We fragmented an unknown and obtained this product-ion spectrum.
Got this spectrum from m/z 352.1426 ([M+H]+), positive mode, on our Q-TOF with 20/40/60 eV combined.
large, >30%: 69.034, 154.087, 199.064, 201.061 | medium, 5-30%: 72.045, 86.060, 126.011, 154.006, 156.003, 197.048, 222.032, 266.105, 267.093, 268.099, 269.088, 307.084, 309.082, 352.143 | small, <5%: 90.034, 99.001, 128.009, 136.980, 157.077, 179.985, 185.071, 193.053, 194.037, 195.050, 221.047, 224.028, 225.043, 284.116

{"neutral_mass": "351.1350", "precursor_ion": "C17H23ClN3O3+", "fragments": "307.084 C15H16ClN2O3+; 266.105 C13H17ClN3O+; 199.064 C9H12ClN2O+; 154.087 C8H12NO2+; 154.006 C7H5ClNO+; 126.011 C6H5ClN+; 72.045 C3H6NO+; 69.034 C4H5O+", "neutral_losses": "C2H7N (dimethylamine or ethylamine) to 307.084", "formula": "C17H22ClN3O3", "rdbe": "8", "groups": "amide; benzene ring; aryl chloride", "smiles": "CN(C)C(=O)c1cc(NC(=O)CCCNC(=O)C2CC2)ccc1Cl", "name": "2-chloro-5-[4-(cyclopropylformamido)butanamido]-N,N-dimethylbenzamide"}
